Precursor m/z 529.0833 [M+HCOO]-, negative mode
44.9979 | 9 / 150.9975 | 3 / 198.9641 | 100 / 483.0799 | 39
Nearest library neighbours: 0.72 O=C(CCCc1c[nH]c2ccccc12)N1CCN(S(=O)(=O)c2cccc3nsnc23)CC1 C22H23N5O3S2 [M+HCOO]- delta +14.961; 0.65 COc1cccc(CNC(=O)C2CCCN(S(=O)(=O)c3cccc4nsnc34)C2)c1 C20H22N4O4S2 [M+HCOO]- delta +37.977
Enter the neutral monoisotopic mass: 484.0851
Formulas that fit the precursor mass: C20H19F3N4O3S2 (+0.1 ppm), C20H19F2N2O8P (+0.8 ppm), C17H32Cl2FO4PS2 (+2.1 ppm); 249 CHNOPSFCl formulas within 5 ppm
Which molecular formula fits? C20H19F3N4O3S2
Candidate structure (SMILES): O=C(NCc1cccc(C(F)(F)F)c1)C1CCN(S(=O)(=O)c2cccc3nsnc23)CC1
Record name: 1-(2,1,3-benzothiadiazol-4-ylsulfonyl)-N-[3-(trifluoromethyl)benzyl]-4-piperidinecarboxamide
Instrument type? Orbitrap ID-X
Which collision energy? NCE 20%
